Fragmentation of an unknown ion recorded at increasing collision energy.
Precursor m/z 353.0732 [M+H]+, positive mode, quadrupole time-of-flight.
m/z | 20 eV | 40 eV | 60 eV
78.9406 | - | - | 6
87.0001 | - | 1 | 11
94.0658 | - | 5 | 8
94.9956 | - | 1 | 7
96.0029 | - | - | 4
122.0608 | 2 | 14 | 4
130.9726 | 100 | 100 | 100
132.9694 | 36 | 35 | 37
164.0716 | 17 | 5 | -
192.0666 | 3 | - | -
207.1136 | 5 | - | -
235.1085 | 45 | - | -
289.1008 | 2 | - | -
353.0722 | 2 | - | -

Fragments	235.1085 C12H15N2O3+, 164.0716 C9H10NO2+, 130.9726 C5H4ClS+, 122.0608 C7H8NO+
Formula	C16H17ClN2O3S
Smiles	CC(=O)Nc1ccc(OCC(=O)N(C)Cc2ccc(Cl)s2)cc1
